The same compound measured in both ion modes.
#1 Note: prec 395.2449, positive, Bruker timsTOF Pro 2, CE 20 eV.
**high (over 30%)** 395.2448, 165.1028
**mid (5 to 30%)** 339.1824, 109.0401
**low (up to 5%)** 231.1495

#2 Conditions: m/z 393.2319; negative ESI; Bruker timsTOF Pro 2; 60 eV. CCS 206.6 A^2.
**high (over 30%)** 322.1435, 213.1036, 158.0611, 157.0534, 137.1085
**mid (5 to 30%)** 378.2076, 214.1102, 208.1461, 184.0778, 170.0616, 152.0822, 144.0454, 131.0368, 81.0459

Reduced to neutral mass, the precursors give 394.2376 from 395.2449 as [M+H]+, 394.2392 from 393.2319 as [M-H]-.
formula: C23H30N4O2
fragments: from the [M-H]- precursor, 378.2076 C22H26N4O2-; 322.1435 C18H18N4O2-; 213.1036 C13H13N2O-; 158.0611 C10H8NO-; 137.1085 C8H13N2-
smiles: COc1ccc2[nH]cc(C3CCN(C(=O)c4cn(C(C)(C)C)nc4C)CC3)c2c1
